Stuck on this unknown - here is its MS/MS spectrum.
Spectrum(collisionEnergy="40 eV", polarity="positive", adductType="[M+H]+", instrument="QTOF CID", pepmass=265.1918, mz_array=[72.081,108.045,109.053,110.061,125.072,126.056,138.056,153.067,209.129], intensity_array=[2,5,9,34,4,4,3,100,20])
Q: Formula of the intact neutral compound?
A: C15H24N2O2
Q: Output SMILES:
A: CCC(C)N(C(=O)c1ccn(C)c(=O)c1)C(C)CC
Q: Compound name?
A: N,N-bis(butan-2-yl)-1-methyl-2-oxo-1,2-dihydropyridine-4-carboxamide
